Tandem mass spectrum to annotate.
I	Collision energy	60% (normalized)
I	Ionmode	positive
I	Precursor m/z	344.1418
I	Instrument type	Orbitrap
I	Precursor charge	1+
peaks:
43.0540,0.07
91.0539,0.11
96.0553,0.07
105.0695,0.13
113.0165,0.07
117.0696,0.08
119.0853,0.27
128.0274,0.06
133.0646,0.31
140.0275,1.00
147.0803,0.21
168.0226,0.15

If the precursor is [M+H]+, then M = 344.1418 - 1.0073 = 343.1345 Da.
Of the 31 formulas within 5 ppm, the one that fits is C18H21N3O2S (-2.7 ppm, RDBE 10).
Formulas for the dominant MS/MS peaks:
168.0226 C6H6N3OS+, loss of C12H16O
147.0803 C10H11O+, loss of C8H11N3OS
140.0275 C5H6N3S+, loss of C13H16O2
133.0646 C9H9O+, loss of C9H13N3OS
119.0853 C9H11+, loss of C9H11N3O2S
Compound: Cc1ccc(C(=O)CSc2ccc(NC(=O)C(C)C)nn2)c(C)c1; Formula: C18H21N3O2S
